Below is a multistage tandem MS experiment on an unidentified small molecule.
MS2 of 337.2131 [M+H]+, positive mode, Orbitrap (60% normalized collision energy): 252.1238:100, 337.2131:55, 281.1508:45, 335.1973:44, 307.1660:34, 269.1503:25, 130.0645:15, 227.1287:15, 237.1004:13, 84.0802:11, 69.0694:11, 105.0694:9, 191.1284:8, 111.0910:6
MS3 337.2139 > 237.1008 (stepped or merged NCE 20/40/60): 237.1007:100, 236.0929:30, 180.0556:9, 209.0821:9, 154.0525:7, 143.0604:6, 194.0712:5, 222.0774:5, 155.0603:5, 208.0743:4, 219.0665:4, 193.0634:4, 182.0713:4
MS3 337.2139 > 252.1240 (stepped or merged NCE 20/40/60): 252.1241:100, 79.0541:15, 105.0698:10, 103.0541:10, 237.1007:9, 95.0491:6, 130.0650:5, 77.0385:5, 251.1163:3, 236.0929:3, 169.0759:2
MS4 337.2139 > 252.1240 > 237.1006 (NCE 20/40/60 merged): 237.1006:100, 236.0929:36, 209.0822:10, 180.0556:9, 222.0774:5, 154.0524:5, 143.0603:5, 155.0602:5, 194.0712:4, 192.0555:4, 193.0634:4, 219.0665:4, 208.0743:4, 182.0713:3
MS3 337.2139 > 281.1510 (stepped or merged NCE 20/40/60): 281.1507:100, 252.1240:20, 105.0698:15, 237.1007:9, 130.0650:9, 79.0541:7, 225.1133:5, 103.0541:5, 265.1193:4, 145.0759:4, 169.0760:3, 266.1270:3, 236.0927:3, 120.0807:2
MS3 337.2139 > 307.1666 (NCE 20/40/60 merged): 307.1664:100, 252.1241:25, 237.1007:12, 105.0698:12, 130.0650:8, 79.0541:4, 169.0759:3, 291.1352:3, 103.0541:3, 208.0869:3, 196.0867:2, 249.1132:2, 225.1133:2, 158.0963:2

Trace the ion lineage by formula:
C19H25N6+ -(C6H14N)-> C13H11N5+
C19H25N6+ -(C5H11N)-> C14H14N5+ -(CH3)-> C13H11N5+
C19H25N6+ -(C4H8)-> C15H17N6+
C19H25N6+ -(C2H6)-> C17H19N6+
Q: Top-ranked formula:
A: C19H24N6
Q: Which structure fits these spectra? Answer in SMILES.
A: Cc1ccc(Nc2nc(N3CCCCC3)nc3c2cnn3C)c(C)c1
Q: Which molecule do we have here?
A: N-(2,4-dimethylphenyl)-1-methyl-6-(piperidin-1-yl)-1H-pyrazolo[3,4-d]pyrimidin-4-amine
